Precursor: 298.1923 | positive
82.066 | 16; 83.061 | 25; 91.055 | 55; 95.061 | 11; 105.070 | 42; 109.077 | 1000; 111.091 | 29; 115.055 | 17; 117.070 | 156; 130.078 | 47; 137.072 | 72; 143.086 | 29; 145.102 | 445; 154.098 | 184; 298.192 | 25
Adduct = [M+H]+
Candidate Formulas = C15H24FN3O2 (-0.8 ppm), C18H23N3O (+3.1 ppm), C8H24FN9S (-3.1 ppm), C8H21F2N9O (+4.4 ppm), C10H27N5O3S (+5.3 ppm); 14 CHNOPSFCl formulas within 10 ppm
Formula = C18H23N3O
Fragments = 154.098 C7H12N3O+; 145.102 C11H13+; 137.072 C7H9N2O+; 117.070 C9H9+; 109.077 C6H9N2+
Rdbe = 9
Groups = amide; benzene ring; pyrazole
Smiles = CC(C(=O)NC1c2ccccc2CCC1C)c1ccnn1C
Name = N-(2-methyl-1,2,3,4-tetrahydronaphthalen-1-yl)-2-(1-methyl-1H-pyrazol-5-yl)propanamide
Instrument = Bruker timsTOF Pro 2
Collision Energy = 40 eV
Ccs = 179.0
